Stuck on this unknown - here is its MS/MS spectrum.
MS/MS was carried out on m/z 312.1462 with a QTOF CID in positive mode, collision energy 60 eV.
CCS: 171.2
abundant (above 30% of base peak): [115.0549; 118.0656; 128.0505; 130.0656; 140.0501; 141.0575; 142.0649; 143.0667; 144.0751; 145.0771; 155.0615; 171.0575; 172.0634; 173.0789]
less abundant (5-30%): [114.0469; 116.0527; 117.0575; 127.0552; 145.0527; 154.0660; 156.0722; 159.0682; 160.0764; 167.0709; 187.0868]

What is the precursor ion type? [M+H]+
Top-ranked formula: C16H17N5O2
Suggested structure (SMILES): COc1cc(CNC(=O)C(C)n2cncn2)c2ccccc2n1
